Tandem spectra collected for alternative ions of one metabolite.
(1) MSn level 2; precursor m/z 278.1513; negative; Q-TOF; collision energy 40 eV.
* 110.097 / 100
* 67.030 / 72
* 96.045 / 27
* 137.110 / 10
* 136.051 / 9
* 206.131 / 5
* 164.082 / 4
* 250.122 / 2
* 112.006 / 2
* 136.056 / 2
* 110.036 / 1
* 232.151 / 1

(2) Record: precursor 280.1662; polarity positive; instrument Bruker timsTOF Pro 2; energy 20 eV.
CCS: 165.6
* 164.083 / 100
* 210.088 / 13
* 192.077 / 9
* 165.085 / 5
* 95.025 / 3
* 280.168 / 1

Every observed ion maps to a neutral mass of 279.1586 from 278.1513 as [M-H]-, 279.1589 from 280.1662 as [M+H]+.
- What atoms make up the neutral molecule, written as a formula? C14H21N3O3
- Top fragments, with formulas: from the [M-H]- precursor, 206.131 C11H16N3O-; 137.110 C8H13N2-; 136.051 C6H6N3O-; 96.045 C5H6NO-; 67.030 C3H3N2-
- Name: 1-[1-(pentan-3-yl)-1H-pyrazole-5-amido]cyclobutane-1-carboxylic acid
- Annotated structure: CCC(CC)n1nccc1C(=O)NC1(C(=O)O)CCC1
